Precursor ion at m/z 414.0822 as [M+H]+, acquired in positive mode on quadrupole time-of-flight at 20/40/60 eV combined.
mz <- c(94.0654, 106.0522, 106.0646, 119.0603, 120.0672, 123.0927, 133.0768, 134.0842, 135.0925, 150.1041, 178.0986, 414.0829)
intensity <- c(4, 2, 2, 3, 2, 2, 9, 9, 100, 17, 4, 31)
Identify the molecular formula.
C20H20BrN3O2
Groups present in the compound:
amide; benzene ring; pyrazole; aryl bromide
Compound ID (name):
2-[(1-bromonaphthalen-2-yl)oxy]-N-(1-methyl-4,5,6,7-tetrahydro-1H-indazol-4-yl)acetamide
Which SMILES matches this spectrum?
Cn1ncc2c1CCCC2NC(=O)COc1ccc2ccccc2c1Br
